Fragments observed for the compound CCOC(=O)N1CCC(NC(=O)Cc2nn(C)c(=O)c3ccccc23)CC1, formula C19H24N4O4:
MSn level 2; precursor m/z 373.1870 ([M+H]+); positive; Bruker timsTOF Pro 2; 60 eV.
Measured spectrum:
* 84.081/444 <C5H10N+>
* 91.055/133
* 103.055/144
* 116.050/256
* 118.066/144 <C8H8N+>
* 128.050/175
* 144.045/206 <C9H6NO+>
* 145.053/413
* 145.076/174 <C9H9N2+>
* 146.061/1000
* 155.061/481 <C10H7N2+>
* 173.072/588 <C10H9N2O+>
CCS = 191.2
